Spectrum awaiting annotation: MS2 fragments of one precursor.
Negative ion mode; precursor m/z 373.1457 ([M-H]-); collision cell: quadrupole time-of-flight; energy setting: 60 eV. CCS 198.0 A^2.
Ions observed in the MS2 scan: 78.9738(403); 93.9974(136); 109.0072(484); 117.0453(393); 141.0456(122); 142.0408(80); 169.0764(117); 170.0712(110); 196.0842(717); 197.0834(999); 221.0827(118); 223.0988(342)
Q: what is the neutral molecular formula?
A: C17H22N6O2S
Q: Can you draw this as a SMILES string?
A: CNS(=O)(=O)NC1CCN(c2nc3cc(C)nn3c3ccccc23)CC1
